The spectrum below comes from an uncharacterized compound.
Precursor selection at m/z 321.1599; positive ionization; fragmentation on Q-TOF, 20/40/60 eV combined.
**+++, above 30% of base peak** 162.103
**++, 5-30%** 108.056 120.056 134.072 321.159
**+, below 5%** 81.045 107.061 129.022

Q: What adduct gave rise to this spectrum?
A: [M+H]+
Q: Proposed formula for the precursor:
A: C15H22ClN6+
Q: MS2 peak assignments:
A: 162.103 C9H12N3+; 134.072 C7H8N3+; 129.022 C5H6ClN2+; 120.056 C6H6N3+; 108.056 C5H6N3+
Q: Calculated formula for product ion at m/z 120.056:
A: C6H6N3+
Q: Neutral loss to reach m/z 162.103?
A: C6H10ClN3
Q: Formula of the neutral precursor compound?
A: C15H21ClN6
Q: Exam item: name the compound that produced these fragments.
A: N-[(4-chloro-1-methyl-1H-pyrazol-3-yl)methyl]-N-methyl-1-(pyridazin-3-yl)piperidin-3-amine
Q: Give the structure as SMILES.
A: CN(Cc1nn(C)cc1Cl)C1CCCN(c2cccnn2)C1
